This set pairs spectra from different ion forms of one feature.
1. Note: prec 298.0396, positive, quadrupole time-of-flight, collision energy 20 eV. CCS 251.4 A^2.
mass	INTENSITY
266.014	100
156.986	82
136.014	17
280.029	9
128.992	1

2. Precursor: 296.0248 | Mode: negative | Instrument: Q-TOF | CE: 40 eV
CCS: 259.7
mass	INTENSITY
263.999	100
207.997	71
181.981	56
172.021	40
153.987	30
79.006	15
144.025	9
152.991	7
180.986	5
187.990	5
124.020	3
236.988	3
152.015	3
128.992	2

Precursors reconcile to 297.0323 from 298.0396 as [M+H]+, 297.0321 from 296.0248 as [M-H]-.
FORMULA	C12H9ClFN3O3
FRAGMENTS	from the [M-H]- precursor, 263.999 C11H4ClFN3O2-; 153.987 C7H2ClFN-
SMILES	COC(=O)c1[nH]ncc1NC(=O)c1ccc(F)c(Cl)c1
